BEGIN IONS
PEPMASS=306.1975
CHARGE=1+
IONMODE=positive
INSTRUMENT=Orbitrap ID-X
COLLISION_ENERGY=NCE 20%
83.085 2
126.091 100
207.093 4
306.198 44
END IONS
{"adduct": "[M+H]+", "candidate_formulas": "C17H24FN3O (-0.4 ppm), C7H22F3N9O (+0.9 ppm), C19H28ClN (-2.6 ppm), C20H23N3 (+3.4 ppm), C10H21F2N9 (+4.7 ppm); 7 CHNOPSFCl formulas within 5 ppm", "formula": "C17H24FN3O", "fragments": "207.093 C11H12FN2O+, 126.091 C7H12NO+", "name": "4-(4-fluorophenyl)piperazinyl 4-methylpiperidyl ketone", "smiles": "CC1CCN(C(=O)N2CCN(c3ccc(F)cc3)CC2)CC1"}
